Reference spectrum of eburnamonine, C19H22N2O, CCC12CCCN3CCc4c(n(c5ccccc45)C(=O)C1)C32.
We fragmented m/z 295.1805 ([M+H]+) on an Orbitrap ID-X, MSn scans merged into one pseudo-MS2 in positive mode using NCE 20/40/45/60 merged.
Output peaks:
44.0493 9 C2H6N+
70.0648 8 C4H8N+
84.0804 6 C5H10N+
144.0805 12 C10H10N+
150.0461 6
152.0618 11
180.0806 12 C13H10N+
194.0961 9 C14H12N+
195.1040 7 C14H13N+
223.0989 6 C15H13NO+
225.1146 6 C15H15NO+
226.1224 11 C15H16NO+
238.1223 46 C16H16NO+
252.1379 13 C17H18NO+
266.1531 10 C18H20NO+
295.1801 100 C19H23N2O+
